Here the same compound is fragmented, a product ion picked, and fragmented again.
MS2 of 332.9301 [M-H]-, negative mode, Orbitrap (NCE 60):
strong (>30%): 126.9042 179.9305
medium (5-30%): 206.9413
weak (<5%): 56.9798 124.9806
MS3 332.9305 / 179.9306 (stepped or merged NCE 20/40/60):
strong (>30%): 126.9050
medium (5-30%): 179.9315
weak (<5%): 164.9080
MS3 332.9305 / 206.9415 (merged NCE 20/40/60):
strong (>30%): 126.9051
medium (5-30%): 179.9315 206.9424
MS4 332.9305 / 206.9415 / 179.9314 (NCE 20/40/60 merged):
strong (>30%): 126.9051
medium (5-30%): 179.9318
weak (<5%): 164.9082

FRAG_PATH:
C8H6IN4OS-, minus C4H2N2OS gives C4H4IN2-, minus CHN gives C3H3IN-
Suggest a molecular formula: C8H7IN4OS. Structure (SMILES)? Cn1ncc(I)c1C(=O)Nc1nccs1.
